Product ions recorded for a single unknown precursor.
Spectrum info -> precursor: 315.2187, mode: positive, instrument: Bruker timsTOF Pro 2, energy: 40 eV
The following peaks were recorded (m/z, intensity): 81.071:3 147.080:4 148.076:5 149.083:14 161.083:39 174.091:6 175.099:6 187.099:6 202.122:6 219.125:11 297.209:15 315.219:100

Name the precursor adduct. [M+H]+
What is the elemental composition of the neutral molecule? C18H26N4O
Q: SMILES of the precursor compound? Cn1ncc2c(N3CCCC3C3CCCCC3(C)O)ccnc21
